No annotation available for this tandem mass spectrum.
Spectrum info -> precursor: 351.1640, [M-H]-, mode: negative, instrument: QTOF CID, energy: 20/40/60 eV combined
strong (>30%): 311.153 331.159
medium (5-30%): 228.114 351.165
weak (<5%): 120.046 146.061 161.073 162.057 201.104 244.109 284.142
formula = C17H22F2N4O2
smiles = Cn1ccnc1C1C(C(=O)NC2CC(F)(F)C2)CCC(=O)N1C1CC1
name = (2S,3S)-1-cyclopropyl-N-(3,3-difluorocyclobutyl)-2-(1-methyl-1H-imidazol-2-yl)-6-oxopiperidine-3-carboxamide
